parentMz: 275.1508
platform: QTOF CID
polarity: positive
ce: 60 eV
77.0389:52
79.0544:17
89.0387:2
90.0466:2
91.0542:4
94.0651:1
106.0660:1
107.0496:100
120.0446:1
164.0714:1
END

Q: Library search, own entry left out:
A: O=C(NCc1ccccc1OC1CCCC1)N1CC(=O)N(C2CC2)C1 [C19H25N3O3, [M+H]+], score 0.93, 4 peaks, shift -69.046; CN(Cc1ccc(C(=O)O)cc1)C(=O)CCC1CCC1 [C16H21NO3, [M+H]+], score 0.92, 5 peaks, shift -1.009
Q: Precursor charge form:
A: [M+H]+
Q: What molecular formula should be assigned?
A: C14H18N4O2
Q: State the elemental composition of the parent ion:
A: C14H19N4O2+
Q: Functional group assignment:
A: amide, secondary amine, benzene ring, pyrazole
Q: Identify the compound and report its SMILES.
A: NC(=O)COc1cccc(CNCCn2cccn2)c1
Q: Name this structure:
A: 2-[3-({[2-(1H-pyrazol-1-yl)ethyl]amino}methyl)phenoxy]acetamide
